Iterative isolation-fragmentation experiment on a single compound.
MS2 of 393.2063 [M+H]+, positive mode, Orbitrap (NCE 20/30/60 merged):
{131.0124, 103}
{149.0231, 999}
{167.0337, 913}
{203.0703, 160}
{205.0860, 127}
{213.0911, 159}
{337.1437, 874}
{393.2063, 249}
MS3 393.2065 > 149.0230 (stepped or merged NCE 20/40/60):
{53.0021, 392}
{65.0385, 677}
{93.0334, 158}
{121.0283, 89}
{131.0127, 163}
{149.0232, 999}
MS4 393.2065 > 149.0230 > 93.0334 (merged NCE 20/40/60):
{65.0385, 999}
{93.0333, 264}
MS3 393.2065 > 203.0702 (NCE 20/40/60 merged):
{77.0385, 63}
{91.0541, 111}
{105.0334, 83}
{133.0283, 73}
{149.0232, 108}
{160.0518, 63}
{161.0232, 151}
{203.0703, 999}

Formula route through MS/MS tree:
C25H29O4+ -(C17H24O)-> C8H5O3+ -(C2O2)-> C6H5O+
C25H29O4+ -(C13H18O)-> C12H11O3+
{"formula": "C25H28O4", "class": "Phenylpropanoids and polyketides > Flavonoids", "smiles": "CC(C)=CCc1cc(C2CC(=O)c3ccc(O)c(CC=C(C)C)c3O2)ccc1O", "name": "Glabrol"}
